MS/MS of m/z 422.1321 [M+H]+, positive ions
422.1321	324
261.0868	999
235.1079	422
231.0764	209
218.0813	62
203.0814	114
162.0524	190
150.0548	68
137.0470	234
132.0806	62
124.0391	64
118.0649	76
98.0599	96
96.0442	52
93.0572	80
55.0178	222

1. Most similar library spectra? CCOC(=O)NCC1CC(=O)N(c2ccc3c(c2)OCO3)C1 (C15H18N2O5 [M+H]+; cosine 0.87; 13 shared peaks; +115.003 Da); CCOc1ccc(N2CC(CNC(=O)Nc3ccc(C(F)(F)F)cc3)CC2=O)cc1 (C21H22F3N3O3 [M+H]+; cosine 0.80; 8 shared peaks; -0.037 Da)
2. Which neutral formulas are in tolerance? C20H18F3N3O4 (-0.3 ppm), C16H24ClN3O8 (-0.9 ppm), C12H20ClF4N7O3 (-1.0 ppm), C16H22F6NO3P (+1.6 ppm), C22H22ClF2NO3 (-1.9 ppm); 102 CHNOPSFCl formulas within 5 ppm
3. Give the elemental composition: C20H18F3N3O4
4. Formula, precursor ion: C20H19F3N3O4+
5. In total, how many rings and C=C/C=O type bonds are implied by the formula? 12
6. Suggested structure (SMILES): O=C(NCC1CC(=O)N(c2ccc3c(c2)OCO3)C1)Nc1cccc(C(F)(F)F)c1
7. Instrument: Orbitrap ID-X, MSn scans merged into one pseudo-MS2
8. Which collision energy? NCE 20/30/40/60 merged
